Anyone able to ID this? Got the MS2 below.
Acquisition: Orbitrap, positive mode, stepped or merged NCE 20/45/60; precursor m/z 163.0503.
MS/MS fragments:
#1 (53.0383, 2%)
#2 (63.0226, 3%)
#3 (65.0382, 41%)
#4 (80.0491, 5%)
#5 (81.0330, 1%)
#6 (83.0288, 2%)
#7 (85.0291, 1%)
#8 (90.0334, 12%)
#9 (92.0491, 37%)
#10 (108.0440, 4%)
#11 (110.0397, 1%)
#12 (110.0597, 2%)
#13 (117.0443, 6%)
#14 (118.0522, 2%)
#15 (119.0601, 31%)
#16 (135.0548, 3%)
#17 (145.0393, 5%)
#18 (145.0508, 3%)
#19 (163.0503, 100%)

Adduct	[M+H]+
Formula	C8H6N2O2
Name	1H-Indazole-6-carboxylic acid
Smiles	O=C(O)c1ccc2cn[nH]c2c1
